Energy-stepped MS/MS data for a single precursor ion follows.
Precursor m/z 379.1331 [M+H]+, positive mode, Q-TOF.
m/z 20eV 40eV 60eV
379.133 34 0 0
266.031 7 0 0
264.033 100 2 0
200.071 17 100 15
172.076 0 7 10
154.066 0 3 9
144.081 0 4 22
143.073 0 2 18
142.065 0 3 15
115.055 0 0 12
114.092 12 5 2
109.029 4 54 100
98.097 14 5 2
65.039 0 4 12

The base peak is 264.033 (C12H10NO4S+) when the collision energy is low and 109.029 (C6H5O2+) when it is high.
Formula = C18H22N2O5S
Smiles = Cc1ccc(C(=O)Nc2ccc(S(=O)(=O)N3CC(C)OC(C)C3)cc2)o1
